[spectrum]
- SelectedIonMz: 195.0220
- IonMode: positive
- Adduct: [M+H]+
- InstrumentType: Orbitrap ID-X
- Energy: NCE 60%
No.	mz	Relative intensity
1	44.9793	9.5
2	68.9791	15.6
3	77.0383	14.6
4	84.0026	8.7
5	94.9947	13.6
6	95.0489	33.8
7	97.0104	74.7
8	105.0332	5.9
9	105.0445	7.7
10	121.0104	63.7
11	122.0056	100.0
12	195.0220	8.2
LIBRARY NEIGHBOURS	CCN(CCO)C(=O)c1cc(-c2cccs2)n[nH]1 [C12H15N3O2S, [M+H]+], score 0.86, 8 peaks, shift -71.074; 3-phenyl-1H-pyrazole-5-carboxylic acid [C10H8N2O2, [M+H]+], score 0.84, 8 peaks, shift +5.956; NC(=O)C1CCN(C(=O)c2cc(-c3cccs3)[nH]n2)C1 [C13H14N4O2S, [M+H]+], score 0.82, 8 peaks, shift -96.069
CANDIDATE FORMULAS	C7H8ClFO3 (+0.6 ppm), C8H6N2O2S (-1.4 ppm), C6H8FO4P (+1.5 ppm), C5H4F2N2O4 (+4.2 ppm); 5 CHNOPSFCl formulas within 5 ppm
FORMULA	C8H6N2O2S
FRAGMENTS	84.0026 C4H4S+
SMILES	O=C(O)c1cc(-c2cccs2)[nH]n1
